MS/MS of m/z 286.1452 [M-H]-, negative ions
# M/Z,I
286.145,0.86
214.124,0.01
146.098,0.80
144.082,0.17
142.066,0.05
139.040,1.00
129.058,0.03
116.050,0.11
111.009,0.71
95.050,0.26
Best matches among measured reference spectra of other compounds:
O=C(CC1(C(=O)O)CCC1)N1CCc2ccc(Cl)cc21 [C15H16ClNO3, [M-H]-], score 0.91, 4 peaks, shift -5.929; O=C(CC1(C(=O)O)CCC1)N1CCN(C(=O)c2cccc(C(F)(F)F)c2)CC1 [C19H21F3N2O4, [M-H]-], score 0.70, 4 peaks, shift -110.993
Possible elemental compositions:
C8H23FN5O3P (+0.8 ppm), C17H21NO3 (+1.2 ppm), C11H22N5O2P (+4.8 ppm), C12H21F4NO2 (+5.7 ppm); 16 CHNOPSFCl formulas within 10 ppm
Empirical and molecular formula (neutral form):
C17H21NO3
Assign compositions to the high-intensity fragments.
146.098 C10H12N-, 144.082 C10H10N-, 142.066 C10H8N-, 139.040 C7H7O3-, 116.050 C8H6N-, 111.009 C5H3O3-, 95.050 C6H7O-
What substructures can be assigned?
carboxylic acid; amide; benzene ring
Canonical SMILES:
O=C(CC1(C(=O)O)CCC1)N1CCCCc2ccccc21
Title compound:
1-[2-oxo-2-(2,3,4,5-tetrahydro-1H-1-benzazepin-1-yl)ethyl]cyclobutane-1-carboxylic acid
Instrument:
Bruker timsTOF Pro 2
Energy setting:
stepped 20/40/60 eV
Collision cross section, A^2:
170.8
